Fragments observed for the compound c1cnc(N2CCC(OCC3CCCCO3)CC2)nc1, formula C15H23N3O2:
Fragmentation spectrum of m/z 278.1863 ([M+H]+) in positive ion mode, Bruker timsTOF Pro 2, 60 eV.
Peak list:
{(162.103, 3) C9H12N3+; (160.086, 2) C9H10N3+; (147.079, 4); (146.073, 6) C8H8N3+; (134.072, 73) C7H8N3+; (133.064, 7); (122.073, 2) C6H8N3+; (120.056, 11) C6H6N3+; (117.045, 2) C7H5N2+; (108.056, 100) C5H6N3+; (107.061, 9) C6H7N2+; (106.040, 11) C5H4N3+; (96.056, 7) C4H6N3+; (94.041, 5) C4H4N3+; (93.047, 2) C5H5N2+; (92.050, 3) C6H6N+; (81.045, 18) C4H5N2+; (79.029, 66) C4H3N2+}
